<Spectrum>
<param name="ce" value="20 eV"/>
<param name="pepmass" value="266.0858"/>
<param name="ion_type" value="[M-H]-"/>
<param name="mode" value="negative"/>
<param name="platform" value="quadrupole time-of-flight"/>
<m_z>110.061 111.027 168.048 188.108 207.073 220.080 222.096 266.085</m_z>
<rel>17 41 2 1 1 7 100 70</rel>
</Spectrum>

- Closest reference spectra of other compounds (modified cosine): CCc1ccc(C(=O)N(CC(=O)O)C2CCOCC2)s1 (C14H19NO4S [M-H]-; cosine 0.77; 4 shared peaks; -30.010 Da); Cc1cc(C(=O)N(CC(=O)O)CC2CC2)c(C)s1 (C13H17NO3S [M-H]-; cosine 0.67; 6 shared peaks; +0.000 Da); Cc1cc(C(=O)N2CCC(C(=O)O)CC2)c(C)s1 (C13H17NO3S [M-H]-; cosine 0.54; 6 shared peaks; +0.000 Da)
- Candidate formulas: C13H17NO3S (+0.6 ppm), C10H15F2NO5 (+4.7 ppm), C11H14FN5S (-8.7 ppm); 19 CHNOPSFCl formulas within 10 ppm
- Formula: C13H17NO3S
- Assign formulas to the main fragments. 222.096 C12H16NOS-, 220.080 C12H14NOS-, 111.027 C6H7S-, 110.061 C6H8NO-
- Molecular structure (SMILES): Cc1cc(C(=O)N2CCCCC2C(=O)O)sc1C
